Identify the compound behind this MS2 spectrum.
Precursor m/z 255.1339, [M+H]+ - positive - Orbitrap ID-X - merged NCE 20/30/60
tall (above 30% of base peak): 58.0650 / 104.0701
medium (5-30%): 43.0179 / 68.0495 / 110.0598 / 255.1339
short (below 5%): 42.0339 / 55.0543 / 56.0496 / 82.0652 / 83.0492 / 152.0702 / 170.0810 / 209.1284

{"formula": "C12H18N2O4", "smiles": "Cc1noc(C)c1CCC(=O)N(C)C(C)C(=O)O"}
